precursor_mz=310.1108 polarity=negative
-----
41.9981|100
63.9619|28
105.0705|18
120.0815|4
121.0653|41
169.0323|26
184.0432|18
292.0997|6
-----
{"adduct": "[M-H]-", "candidate_formulas": "C10H22ClN5O2S (-0.6 ppm), C10H19ClF5N3 (-2.2 ppm), C15H21NO4S (-3.4 ppm), C13H15F2N5O2 (-4.2 ppm), C12H23Cl2N3O2 (+4.3 ppm); 18 CHNOPSFCl formulas within 5 ppm", "formula": "C15H21NO4S", "fragments": "184.0432 C8H10NO2S-; 169.0323 C8H9O2S-; 105.0705 C8H9-; 63.9619 O2S-; 41.9981 CNO-", "diagnostic_ions": "41.9981 = cyanate", "smiles": "Cc1ccc(S(=O)(=O)NC(=O)C2CCOC(C)C2)c(C)c1", "instrument": "Orbitrap ID-X", "collision_energy": "NCE 60"}
